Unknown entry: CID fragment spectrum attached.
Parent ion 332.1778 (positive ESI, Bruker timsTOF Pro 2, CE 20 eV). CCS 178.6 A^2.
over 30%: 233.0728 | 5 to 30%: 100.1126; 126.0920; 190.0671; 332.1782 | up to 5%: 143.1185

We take [M+H]+, so the intact neutral weighs 332.1778 - 1.0073 = 331.1705 Da.
Elemental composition C18H22FN3O2 (+2.8 ppm, RDBE 9), picked from 37 formulas within 10 ppm.
Taking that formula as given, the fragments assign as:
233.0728 C12H10FN2O2+, loss of C6H13N
190.0671 C11H9FNO+, loss of C7H14N2O
126.0920 C7H12NO+, loss of C11H11FN2O
100.1126 C6H14N+, loss of C12H9FN2O2
Suggested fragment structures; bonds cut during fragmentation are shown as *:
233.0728 *C(=O)NCCc1coc(-c2ccc(F)cc2)n1
190.0671 *CCc1coc(-c2ccc(F)cc2)n1
126.0920 *C(=O)N1CCCC(C)C1
100.1126 *N1CCCC(C)C1
Final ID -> CC1CCCN(C(=O)NCCc2coc(-c3ccc(F)cc3)n2)C1 | C18H22FN3O2
Heads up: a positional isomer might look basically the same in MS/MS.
